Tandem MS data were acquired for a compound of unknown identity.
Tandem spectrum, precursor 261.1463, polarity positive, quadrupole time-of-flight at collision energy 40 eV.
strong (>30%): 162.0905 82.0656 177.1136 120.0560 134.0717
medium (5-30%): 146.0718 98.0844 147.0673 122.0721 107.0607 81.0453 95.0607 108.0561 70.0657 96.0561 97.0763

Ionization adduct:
[M+H]+
Assigned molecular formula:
C12H16N6O
SMILES:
Cc1noc(C2CN(c3cnccn3)CCN2C)n1
